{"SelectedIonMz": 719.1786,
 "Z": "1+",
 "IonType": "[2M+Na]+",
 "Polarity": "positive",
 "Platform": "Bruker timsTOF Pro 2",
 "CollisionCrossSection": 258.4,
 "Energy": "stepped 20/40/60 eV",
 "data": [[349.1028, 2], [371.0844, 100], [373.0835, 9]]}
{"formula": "C17H17FN2O3S", "precursor_ion": "C34H34F2N4NaO6S2+"}
